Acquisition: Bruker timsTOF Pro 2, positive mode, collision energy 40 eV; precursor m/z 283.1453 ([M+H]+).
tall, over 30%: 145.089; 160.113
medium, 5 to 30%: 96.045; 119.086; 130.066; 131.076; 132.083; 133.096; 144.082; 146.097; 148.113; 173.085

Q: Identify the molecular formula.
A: C17H18N2O2
Q: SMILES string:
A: c1ccc(OCC(=O)N2CCc3cc(C)c(C)cc32)cn1
